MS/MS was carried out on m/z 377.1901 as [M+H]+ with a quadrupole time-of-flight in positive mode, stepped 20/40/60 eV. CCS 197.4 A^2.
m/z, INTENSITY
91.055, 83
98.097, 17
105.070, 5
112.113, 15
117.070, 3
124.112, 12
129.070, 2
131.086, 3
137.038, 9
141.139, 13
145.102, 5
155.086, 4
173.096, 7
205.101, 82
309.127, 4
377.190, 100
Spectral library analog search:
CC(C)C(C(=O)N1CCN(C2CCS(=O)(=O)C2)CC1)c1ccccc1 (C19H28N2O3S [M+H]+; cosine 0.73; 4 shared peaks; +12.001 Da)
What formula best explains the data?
C20H28N2O3S
Any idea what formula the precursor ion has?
C20H29N2O3S+
Class-specific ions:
91.055 = benzyl/tropylium
Contained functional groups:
amide; sulfonamide; benzene ring
Known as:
N-cyclopentyl-1-[2-(3-phenylcyclobutyl)acetyl]azetidine-3-sulfonamide
Can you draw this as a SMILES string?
O=C(CC1CC(c2ccccc2)C1)N1CC(S(=O)(=O)NC2CCCC2)C1
